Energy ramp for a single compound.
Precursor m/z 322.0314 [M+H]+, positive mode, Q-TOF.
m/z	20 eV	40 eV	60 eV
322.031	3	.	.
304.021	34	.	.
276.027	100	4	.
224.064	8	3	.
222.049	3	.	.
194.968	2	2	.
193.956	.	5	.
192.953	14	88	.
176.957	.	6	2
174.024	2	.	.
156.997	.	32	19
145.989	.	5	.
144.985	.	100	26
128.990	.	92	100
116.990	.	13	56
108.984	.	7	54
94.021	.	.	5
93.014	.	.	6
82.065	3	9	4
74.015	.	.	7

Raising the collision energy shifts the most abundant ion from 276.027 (C11H12ClFNO2S+) to 128.990 (C6H3ClF+).
Annotate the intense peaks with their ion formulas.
304.021 C12H12ClFNO3S+, 276.027 C11H12ClFNO2S+, 192.953 C6H3ClFO2S+, 128.990 C6H3ClF+, 108.984 C6H2Cl+
What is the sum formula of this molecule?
C12H13ClFNO4S
Canonical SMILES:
CC1CN(S(=O)(=O)c2c(F)cccc2Cl)CC1C(=O)O
